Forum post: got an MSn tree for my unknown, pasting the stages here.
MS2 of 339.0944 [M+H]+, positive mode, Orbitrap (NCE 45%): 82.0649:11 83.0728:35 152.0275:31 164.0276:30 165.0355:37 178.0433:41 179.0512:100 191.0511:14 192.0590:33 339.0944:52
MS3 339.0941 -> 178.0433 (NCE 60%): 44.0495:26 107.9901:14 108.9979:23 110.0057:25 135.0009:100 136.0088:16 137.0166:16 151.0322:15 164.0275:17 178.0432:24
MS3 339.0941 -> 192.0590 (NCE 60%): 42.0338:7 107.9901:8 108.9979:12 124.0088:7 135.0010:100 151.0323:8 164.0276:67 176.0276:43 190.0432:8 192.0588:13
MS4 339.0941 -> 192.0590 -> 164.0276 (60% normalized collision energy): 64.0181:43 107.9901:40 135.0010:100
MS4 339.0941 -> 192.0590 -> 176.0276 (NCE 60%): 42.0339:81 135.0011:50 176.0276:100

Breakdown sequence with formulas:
C14H19N4O2S2+ -(C6H11NO2S)-> C8H8N3S+
C14H19N4O2S2+ -(C5H9NO2S)-> C9H10N3S+ -(C2H4)-> C7H6N3S+
C14H19N4O2S2+ -(C5H9NO2S)-> C9H10N3S+ -(CH4)-> C8H6N3S+
formula	C14H18N4O2S2
smiles	O=S(=O)(C1CC1)N1CCCN(c2ncnc3sccc23)CC1
